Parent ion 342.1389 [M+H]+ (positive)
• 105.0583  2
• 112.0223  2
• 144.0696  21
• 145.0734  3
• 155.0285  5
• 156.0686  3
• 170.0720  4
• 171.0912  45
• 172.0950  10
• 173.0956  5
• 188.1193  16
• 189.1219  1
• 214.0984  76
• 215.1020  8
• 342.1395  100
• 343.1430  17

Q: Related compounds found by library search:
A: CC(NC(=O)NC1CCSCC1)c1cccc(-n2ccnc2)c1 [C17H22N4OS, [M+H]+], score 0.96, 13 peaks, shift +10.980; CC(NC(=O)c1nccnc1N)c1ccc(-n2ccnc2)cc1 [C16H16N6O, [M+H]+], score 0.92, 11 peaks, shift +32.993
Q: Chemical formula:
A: C17H19N5OS
Q: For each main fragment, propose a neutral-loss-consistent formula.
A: 214.0984 C12H12N3O+; 188.1193 C11H14N3+; 171.0912 C11H11N2+; 155.0285 C6H7N2OS+; 144.0696 C9H8N2+
Q: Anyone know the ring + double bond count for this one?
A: 11
Q: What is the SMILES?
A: Cc1ncc(CNC(=O)NC(C)c2cccc(-n3ccnc3)c2)s1
Q: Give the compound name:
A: 1-{1-[3-(1H-imidazol-1-yl)phenyl]ethyl}-3-[(2-methyl-1,3-thiazol-5-yl)methyl]urea
Q: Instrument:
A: Bruker timsTOF Pro 2
Q: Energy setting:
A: 20/40/60 eV combined
Q: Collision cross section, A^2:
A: 174.0
